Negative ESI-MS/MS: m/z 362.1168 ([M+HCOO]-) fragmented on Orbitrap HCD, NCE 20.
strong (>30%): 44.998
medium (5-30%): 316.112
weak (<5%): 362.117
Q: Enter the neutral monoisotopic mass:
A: 317.1198
Q: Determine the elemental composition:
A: C16H19N3O2S
Q: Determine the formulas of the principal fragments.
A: 316.112 C16H18N3O2S-
Q: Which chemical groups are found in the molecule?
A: urea, pyridine, thiophene
Q: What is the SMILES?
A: O=C(NCc1ccnc(-c2cccs2)c1)NC1CCOCC1
